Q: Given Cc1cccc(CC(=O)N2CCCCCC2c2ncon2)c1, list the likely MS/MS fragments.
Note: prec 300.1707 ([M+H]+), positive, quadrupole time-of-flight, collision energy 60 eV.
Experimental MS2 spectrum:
77.039 [26] (C6H5+)
79.054 [22] (C6H7+)
81.070 [3] (C6H9+)
98.097 [65] (C6H12N+)
103.055 [15] (C8H7+)
105.071 [100] (C8H9+)
